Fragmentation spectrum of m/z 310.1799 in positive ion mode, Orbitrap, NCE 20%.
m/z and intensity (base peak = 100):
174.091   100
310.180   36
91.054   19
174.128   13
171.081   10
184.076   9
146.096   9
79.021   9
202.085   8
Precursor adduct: [M+H]+. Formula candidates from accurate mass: C20H23NO2 (-0.8 ppm), C12H27N3O4S (+1.3 ppm), C12H25ClFN5O (-1.8 ppm), C13H23N7S (-3.0 ppm); 12 CHNOPSFCl formulas within 5 ppm. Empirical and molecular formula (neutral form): C20H23NO2. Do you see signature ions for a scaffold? 91.054 = benzyl/tropylium. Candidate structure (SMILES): CCCOc1ccc(C2CC(=O)Nc3cc(C)c(C)cc32)cc1.
